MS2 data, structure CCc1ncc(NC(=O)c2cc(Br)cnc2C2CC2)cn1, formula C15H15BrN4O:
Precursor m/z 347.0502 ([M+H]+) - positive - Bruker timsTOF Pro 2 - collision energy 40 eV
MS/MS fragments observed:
strong (>30%): 117.0577 [C8H7N+] 145.0530 150.0665 [C7H8N3O+] 169.9599 [C6H5BrN+] 195.9759 [C8H7BrN+] 197.9916 [C8H9BrN+] 207.9637 [C8H5BrN2+] 223.9702 [C9H7BrNO+] 289.0082 [C12H10BrN4+] 347.0510 [C15H16BrN4O+]
medium (5-30%): 124.0875 [C6H10N3+] 125.0718 263.9776 274.9824 318.0105 [C13H11BrN4O+] 319.0184 [C13H12BrN4O+]
CCS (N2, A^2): 179.2
